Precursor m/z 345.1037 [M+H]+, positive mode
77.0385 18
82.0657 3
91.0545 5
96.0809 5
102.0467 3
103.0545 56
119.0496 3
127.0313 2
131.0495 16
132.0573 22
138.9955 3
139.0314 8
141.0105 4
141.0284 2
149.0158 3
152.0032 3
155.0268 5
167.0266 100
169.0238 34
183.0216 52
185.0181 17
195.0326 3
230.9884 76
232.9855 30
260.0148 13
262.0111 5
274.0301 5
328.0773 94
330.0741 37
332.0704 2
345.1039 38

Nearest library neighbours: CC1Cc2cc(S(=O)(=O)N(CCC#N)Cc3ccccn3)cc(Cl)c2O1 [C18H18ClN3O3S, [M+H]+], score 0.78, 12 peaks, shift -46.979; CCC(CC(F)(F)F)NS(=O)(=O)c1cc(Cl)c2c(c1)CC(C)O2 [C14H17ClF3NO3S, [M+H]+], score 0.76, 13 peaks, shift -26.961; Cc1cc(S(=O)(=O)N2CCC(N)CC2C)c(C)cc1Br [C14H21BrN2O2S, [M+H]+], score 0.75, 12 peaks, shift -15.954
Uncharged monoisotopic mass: 344.0961
Possible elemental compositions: C13H15ClF2N6O (+0.1 ppm), C15H21ClN2O3S (+0.8 ppm), C11H19F2N2O6P (+4.5 ppm); 94 CHNOPSFCl formulas within 10 ppm
Assigned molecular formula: C15H21ClN2O3S
Label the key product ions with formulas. 328.0773 C15H19ClNO3S+; 230.9884 C9H8ClO3S+; 131.0495 C9H7O+; 103.0545 C8H7+; 77.0385 C6H5+
Losses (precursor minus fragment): H3N (ammonia) to 328.0773
Hallmark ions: 91.0545 = benzyl/tropylium; 77.0385 = phenyl
Count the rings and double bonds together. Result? 6
Substructures: primary amine, sulfonamide, benzene ring, piperidine, aryl chloride
What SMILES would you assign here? CC1Cc2cc(S(=O)(=O)N3CCC(N)CC3C)cc(Cl)c2O1
MS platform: Bruker timsTOF Pro 2
Energy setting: stepped 20/40/60 eV
CCS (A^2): 184.0
